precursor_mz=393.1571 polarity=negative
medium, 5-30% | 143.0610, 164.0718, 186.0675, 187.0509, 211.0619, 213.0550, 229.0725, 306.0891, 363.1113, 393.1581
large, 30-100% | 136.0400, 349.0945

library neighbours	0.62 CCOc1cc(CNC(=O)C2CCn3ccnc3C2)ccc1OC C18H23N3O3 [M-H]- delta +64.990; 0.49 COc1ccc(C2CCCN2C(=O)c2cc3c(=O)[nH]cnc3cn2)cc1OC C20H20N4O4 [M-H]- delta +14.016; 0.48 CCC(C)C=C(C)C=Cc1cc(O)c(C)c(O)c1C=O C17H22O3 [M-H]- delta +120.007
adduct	[M-H]-
candidate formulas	C21H22N4O4 (+0.7 ppm), C9H25F3N10S2 (-3.4 ppm), C19H27N2O5P (-3.5 ppm), C10H28Cl2N8O4 (+8.4 ppm); 117 CHNOPSFCl formulas within 10 ppm
formula	C21H22N4O4
rdbe	13
groups	amide, methoxy, benzene ring, pyrazole
smiles	CCOc1cc(CNC(=O)c2cc(C(N)=O)n(-c3ccccc3)n2)ccc1OC
instrument	Bruker timsTOF Pro 2
collision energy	40 eV
ccs	205.2
